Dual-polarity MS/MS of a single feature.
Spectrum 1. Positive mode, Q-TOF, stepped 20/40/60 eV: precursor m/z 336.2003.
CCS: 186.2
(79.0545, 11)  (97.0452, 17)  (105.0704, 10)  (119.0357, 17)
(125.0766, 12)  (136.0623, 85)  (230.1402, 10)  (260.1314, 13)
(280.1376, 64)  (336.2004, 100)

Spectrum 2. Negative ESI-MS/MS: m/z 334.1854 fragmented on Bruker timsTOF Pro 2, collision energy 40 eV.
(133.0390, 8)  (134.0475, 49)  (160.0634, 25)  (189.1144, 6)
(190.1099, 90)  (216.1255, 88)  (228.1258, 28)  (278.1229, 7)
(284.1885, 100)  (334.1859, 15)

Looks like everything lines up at 335.1930 from 336.2003 as [M+H]+; 335.1927 from 334.1854 as [M-H]- neutral.
Formula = C17H23F2N5
Fragments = from the [M-H]- precursor, 284.1885 C16H22N5-; 228.1258 C12H14N5-; 216.1255 C11H14N5-; 190.1099 C9H12N5-; 134.0475 C5H4N5-
Smiles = CC(C)(C)n1ncc2c(NC3CCC4(CC3)CC4(F)F)ncnc21
